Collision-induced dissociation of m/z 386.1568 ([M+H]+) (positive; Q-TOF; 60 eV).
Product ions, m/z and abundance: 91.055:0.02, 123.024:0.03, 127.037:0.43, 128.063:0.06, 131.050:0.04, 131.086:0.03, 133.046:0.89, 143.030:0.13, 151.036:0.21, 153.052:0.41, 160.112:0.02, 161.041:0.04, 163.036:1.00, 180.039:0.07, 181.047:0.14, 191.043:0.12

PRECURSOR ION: C22H22F2NO3+
DIAGNOSTIC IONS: 91.055 = benzyl/tropylium
FORMULA: C22H21F2NO3
RDBE: 12
GROUPS: carboxylic acid; amide; benzene ring; piperidine; aryl fluoride
SMILES: O=C(C1CC1c1cccc(F)c1F)N1CCC(C(=O)O)(c2ccccc2)CC1
